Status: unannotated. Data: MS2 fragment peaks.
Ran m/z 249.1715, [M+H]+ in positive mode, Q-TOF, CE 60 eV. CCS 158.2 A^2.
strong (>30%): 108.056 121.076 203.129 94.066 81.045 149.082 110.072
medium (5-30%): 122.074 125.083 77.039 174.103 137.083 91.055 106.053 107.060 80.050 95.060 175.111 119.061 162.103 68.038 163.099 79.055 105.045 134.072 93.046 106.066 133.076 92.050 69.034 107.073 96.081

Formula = C13H20N4O
Smiles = n1c(N2CC(C)(C)C3COCC32)nnc(C)c1C
Name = rac-3-[(3aR,6aS)-3,3-dimethyl-hexahydro-1H-furo[3,4-b]pyrrol-1-yl]-5,6-dimethyl-1,2,4-triazine
